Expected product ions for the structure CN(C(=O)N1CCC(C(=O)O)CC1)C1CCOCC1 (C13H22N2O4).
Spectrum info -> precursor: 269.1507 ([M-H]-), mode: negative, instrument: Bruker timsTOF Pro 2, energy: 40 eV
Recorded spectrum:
73.0415	25	C2H5N2O-
80.0506	2	C5H6N-
82.0659	3	C5H8N-
84.0818	28	C5H10N-
108.0461	3	C6H6NO-
124.0753	2	C7H10NO-
126.0927	7	C7H12NO-
128.0709	7	C6H10NO2-
139.0864	27	C7H11N2O-
141.1039	60	C7H13N2O-
167.1174	2	C9H15N2O-
225.1613	2	C12H21N2O2-
269.1502	100	C13H21N2O4-
